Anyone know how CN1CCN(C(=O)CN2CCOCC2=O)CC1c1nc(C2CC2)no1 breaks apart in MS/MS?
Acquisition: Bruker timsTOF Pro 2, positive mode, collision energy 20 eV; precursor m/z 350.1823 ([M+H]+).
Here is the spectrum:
ProductMz: 99.092,114.055,142.050,240.135
Abundance: 10,3,27,100
Collision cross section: 182.8
